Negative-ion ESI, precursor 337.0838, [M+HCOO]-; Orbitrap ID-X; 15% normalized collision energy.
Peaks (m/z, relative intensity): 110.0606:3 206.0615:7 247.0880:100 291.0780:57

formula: C14H13FN2O4
precursor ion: C15H14FN2O6-
neutral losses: CH2O2 (formic acid from the adduct) to 291.0780
groups: carboxylic acid, amide, benzene ring, aryl fluoride
smiles: Cc1noc(C)c1CC(=O)Nc1ccc(F)c(C(=O)O)c1
